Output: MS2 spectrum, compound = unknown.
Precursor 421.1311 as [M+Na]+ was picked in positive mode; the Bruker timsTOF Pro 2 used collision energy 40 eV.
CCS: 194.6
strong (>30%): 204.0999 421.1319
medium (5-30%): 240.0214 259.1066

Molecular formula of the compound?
C20H22N4O3S
Proposed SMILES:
c1cccc(-c2nnc(CNC(=O)N3CCCC3c3ccc(COC)o3)s2)c1
